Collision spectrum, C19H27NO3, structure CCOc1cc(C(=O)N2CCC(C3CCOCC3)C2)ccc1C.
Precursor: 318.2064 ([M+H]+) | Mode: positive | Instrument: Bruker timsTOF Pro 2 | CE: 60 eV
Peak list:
peaks = [(77.0394, 62), (79.0548, 50), (81.0703, 6), (91.0550, 100), (93.0702, 7), (105.0342, 7), (105.0708, 23), (106.0421, 29), (107.0499, 52), (107.0866, 8), (115.0551, 16), (135.0460, 55), (135.0812, 26), (163.0770, 36)]
